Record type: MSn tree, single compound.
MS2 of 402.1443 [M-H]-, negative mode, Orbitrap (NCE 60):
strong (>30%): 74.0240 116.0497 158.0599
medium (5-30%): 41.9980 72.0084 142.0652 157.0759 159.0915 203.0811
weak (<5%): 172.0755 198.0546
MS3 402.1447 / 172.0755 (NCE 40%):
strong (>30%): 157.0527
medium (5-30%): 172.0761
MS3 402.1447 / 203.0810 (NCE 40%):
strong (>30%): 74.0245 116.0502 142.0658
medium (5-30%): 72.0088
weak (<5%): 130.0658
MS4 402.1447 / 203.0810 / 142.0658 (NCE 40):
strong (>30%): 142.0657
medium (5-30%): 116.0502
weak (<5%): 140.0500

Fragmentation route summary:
C23H20N3O4-, minus C12H10N2O3 gives C11H10NO-
C23H20N3O4-, minus C12H9NO2 gives C11H11N2O2-, minus CH3NO2 gives C10H8N-
{"formula": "C23H21N3O4", "smiles": "Cc1cc(=O)n(CC(=O)NC(Cc2c[nH]c3ccccc23)C(=O)O)c2ccccc12"}
